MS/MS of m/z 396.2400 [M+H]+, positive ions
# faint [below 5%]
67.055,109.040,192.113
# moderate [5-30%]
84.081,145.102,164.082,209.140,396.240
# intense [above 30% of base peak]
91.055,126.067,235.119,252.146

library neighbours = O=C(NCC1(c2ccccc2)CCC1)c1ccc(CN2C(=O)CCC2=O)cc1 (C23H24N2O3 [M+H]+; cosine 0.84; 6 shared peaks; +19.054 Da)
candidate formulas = C22H29N5O2 (+1.5 ppm), C22H34FNO2S (+8.3 ppm), C16H34FN5O3S (-9.9 ppm); 36 CHNOPSFCl formulas within 10 ppm
formula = C22H29N5O2
fragments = 252.146 C11H18N5O2+; 235.119 C11H15N4O2+; 91.055 C7H7+
smiles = COc1ccnc(NC2CCN(C(=O)NC(c3ccccc3)C3CCC3)CC2)n1
name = N-[cyclobutyl(phenyl)methyl]-4-[(4-methoxypyrimidin-2-yl)amino]piperidine-1-carboxamide
instrument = Bruker timsTOF Pro 2
collision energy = 20/40/60 eV combined
ccs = 192.3
